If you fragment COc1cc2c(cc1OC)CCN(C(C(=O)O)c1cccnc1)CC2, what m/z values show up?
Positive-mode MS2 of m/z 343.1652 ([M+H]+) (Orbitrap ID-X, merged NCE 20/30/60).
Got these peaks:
above 30% of base peak: 165.091 [C10H13O2+]; 207.125 [C12H17NO2+]; 343.165 [C19H23N2O4+]. 5-30%: 178.099 [C11H14O2+]; 179.094 [C10H13NO2+]; 206.118 [C12H16NO2+]; 297.160 [C18H21N2O2+]; 299.176 [C18H23N2O2+]. below 5%: 94.065 [C6H8N+]; 163.076 [C10H11O2+]; 190.099 [C12H14O2+]; 192.102 [C11H14NO2+].
